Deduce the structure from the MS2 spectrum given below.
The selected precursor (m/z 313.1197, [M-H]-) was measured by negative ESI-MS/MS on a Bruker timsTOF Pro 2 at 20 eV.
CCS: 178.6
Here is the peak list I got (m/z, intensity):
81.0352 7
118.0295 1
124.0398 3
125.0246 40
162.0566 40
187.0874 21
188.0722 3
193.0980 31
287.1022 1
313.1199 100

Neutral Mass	314.1267
Precursor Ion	C17H17N2O4-
Fragments	193.0980 C10H13N2O2-, 187.0874 C11H11N2O-, 162.0566 C9H8NO2-
Formula	C17H18N2O4
Rdbe	10
Groups	amide; phenol; benzene ring; piperazine; furan
Smiles	Cc1ccoc1C(=O)N1CCN(C(=O)c2ccccc2O)CC1
Name	2-[4-(3-methylfuran-2-carbonyl)piperazine-1-carbonyl]phenol
